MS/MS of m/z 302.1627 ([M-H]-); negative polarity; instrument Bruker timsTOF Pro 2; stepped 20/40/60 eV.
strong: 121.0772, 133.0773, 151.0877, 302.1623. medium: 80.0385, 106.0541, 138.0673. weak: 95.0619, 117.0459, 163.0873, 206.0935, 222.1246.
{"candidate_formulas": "C15H21N5O2 (+1.5 ppm), C12H22FN5O3 (-2.3 ppm), C15H29NOS2 (+3.0 ppm), C10H21F4N5O (+5.8 ppm); 14 CHNOPSFCl formulas within 10 ppm", "formula": "C15H21N5O2", "fragments": "151.0877 C8H11N2O-, 133.0773 C8H9N2-, 121.0772 C7H9N2-", "smiles": "c1(C(=O)NCC2CCCOC2c2ccn[nH]2)cc(C)nn1C", "name": "1,3-dimethyl-N-{[(2R,3S)-2-(1H-pyrazol-5-yl)oxan-3-yl]methyl}-1H-pyrazole-5-carboxamide"}
